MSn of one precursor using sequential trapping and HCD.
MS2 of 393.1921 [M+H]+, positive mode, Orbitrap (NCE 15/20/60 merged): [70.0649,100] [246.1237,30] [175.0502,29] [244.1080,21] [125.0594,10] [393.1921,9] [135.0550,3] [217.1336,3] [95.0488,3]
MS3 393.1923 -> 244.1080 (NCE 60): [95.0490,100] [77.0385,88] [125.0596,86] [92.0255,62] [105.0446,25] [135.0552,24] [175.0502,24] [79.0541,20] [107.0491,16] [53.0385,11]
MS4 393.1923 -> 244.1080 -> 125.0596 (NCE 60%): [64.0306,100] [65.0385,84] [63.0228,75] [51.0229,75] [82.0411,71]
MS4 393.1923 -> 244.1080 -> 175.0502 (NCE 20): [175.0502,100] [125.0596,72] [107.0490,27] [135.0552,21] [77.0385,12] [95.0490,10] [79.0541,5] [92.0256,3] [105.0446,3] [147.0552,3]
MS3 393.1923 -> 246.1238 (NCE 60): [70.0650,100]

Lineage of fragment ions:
C22H25N4O3+ -(C9H11NO)-> C13H14N3O2+ -(C4H7N)-> C9H7N2O2+
C22H25N4O3+ -(C9H9NO)-> C13H16N3O2+
{"formula": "C22H24N4O3", "smiles": "c1c(OC)cccc1-c1noc(C2CCCN2C(=O)Nc2cc(C)cc(C)c2)n1", "name": "N-(3,5-dimethylphenyl)-2-[3-(3-methoxyphenyl)-1,2,4-oxadiazol-5-yl]pyrrolidine-1-carboxamide"}
